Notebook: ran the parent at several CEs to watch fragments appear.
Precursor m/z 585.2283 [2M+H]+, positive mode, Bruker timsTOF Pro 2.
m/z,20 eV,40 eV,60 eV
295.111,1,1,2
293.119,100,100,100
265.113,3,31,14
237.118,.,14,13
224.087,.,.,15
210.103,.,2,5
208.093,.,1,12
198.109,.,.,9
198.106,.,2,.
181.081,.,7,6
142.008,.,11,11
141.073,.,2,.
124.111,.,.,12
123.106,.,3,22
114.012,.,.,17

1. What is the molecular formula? C12H16N6OS
2. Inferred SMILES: O=C(Nc1nnc(CC2CCCCC2)s1)c1c[nH]nn1
